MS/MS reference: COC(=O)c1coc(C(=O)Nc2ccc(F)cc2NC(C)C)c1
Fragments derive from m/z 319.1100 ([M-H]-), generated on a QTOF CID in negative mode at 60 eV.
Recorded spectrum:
strong (over 30%):
65.005,150.023 [C7H3FN2O-],151.032 [C7H4FN2O-]
medium (5 to 30%):
102.023,125.025,131.025 [C7H3N2O-],149.052 [C8H6FN2-]
weak (up to 5%):
122.029 [C6H3FN2-]
